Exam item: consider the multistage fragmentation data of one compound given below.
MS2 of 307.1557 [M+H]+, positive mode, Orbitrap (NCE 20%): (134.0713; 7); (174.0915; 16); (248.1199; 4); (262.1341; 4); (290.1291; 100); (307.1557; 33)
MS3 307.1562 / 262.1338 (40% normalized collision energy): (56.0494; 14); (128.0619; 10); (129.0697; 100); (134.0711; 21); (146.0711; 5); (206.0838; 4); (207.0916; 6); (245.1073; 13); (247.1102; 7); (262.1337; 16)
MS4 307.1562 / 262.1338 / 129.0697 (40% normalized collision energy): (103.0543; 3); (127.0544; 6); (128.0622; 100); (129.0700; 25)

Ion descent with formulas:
C18H19N4O+, minus CH3NO gives C17H16N3+, minus C7H7N3 gives C10H9+
Question: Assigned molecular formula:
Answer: C18H18N4O
Question: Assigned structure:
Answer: O=C1CCC(Nc2cc(C)c(C#N)cn2)C(c2ccccc2)N1
